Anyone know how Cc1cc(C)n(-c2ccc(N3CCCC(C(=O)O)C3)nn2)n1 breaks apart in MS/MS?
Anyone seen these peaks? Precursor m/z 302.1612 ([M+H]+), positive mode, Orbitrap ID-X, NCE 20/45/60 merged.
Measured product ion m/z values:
302.161 -> 999
202.108 -> 242
256.155 -> 129
134.071 -> 99
97.076 -> 90
284.151 -> 58
228.124 -> 55
82.065 -> 46
79.029 -> 34
261.135 -> 31
106.040 -> 28
161.082 -> 25
56.049 -> 22
166.086 -> 22
147.091 -> 21
